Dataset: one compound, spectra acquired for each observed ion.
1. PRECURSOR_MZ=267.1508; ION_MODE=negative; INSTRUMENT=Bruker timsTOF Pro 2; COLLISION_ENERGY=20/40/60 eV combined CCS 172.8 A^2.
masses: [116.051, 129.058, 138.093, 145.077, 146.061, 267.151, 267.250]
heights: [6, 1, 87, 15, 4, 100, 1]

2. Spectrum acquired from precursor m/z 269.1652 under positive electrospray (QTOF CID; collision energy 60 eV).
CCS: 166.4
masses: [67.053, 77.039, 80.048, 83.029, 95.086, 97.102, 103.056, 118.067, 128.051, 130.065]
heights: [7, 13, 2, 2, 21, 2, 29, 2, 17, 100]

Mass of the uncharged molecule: 268.1581 from 267.1508 as [M-H]-; 268.1579 from 269.1652 as [M+H]+.
Formula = C17H20N2O
Fragments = from the [M-H]- precursor, 145.077 C9H9N2-; 138.093 C8H12NO-; 116.051 C8H6N-
Smiles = O=C(NCc1cc2ccccc2[nH]1)C1CC2CCC1C2
